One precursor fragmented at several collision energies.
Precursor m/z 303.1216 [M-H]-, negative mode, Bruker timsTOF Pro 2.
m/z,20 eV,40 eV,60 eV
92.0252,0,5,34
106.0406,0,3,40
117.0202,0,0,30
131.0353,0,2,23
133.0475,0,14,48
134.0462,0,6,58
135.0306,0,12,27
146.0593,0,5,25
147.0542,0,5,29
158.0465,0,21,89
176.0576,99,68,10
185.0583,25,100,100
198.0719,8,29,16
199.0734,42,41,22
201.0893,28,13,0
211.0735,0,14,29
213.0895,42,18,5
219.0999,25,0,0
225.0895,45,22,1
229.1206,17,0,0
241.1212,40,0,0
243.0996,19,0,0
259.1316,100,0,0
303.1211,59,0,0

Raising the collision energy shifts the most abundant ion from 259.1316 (C12H15N6O-) to 185.0583 (C8H5N6-).
Q: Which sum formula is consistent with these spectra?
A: C13H16N6O3
Q: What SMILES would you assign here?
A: Nc1c(N2CCOC(CC(=O)O)C2)ncnc1-n1cccn1
Q: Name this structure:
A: 2-{4-[5-amino-6-(1H-pyrazol-1-yl)pyrimidin-4-yl]morpholin-2-yl}acetic acid
